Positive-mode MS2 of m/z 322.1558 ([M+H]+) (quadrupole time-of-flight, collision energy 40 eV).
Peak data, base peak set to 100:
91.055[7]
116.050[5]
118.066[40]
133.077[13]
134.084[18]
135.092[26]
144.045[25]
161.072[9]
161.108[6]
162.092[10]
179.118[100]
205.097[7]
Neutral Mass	321.1477
Formula	C19H19N3O2
Rdbe	12
Groups	amide, aniline nitrogen, benzene ring, indole, morpholine
Smiles	O=C(Nc1cccc(N2CCOCC2)c1)c1cc2ccccc2[nH]1
